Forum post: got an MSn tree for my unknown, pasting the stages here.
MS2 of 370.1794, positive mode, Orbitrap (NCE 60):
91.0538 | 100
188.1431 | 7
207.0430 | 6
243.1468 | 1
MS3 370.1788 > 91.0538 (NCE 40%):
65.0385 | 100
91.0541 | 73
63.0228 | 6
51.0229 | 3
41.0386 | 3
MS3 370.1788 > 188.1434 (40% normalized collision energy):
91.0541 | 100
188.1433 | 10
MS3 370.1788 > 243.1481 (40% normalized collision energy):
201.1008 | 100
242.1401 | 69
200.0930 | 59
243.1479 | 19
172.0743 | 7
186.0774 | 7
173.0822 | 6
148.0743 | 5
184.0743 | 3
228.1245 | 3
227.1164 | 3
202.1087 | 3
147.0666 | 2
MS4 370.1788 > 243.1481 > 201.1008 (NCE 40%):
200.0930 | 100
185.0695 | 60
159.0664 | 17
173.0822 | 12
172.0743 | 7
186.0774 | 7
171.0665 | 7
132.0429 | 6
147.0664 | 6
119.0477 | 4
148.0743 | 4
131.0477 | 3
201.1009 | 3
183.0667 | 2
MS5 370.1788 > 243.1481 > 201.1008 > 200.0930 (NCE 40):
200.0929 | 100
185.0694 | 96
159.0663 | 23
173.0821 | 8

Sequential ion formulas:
C20H25ClN5+ -(C13H18ClN5)-> C7H7+
C20H25ClN5+ -(C7H7ClN4)-> C13H18N+
C20H25ClN5+ -(C7H8Cl)-> C13H17N5+ -(C3H6)-> C10H11N5+ -(H)-> C10H10N5+
Q: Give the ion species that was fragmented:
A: [M+H]+
Q: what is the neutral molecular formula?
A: C20H24ClN5
Q: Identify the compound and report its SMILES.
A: c1c[nH]c2nc(Cl)nc(N(C)C3CN(Cc4ccccc4)CCC3C)c12
